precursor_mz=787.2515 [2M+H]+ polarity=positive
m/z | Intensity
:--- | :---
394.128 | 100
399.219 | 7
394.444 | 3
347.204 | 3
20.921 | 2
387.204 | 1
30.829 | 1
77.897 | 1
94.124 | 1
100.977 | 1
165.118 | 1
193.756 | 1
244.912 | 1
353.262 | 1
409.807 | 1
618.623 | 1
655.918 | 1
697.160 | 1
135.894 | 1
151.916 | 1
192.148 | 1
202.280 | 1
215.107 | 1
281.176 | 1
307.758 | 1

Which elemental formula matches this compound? C20H21F2NO3S. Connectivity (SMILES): O=C(O)c1sccc1CN1C2CCC1CC(O)(Cc1ccc(F)cc1F)C2. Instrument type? Bruker timsTOF Pro 2. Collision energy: stepped 20/40/60 eV. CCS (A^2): 256.2.
